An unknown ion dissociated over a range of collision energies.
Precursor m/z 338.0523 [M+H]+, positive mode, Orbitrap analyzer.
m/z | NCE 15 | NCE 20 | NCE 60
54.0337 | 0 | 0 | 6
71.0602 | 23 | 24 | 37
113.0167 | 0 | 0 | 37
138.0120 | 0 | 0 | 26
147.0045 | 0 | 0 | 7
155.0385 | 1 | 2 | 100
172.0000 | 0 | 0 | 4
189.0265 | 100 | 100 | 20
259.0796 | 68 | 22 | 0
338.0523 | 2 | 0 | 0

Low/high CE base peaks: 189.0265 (C5H9N4S2+) / 155.0385 (C5H7N4S+).
1. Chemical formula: C8H15N7O2S3
2. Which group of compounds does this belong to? Organoheterocyclic compounds > Azoles > Thiazoles
3. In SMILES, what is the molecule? NC(N)=Nc1nc(CSCCC(N)=NS(N)(=O)=O)cs1
4. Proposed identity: famotidine
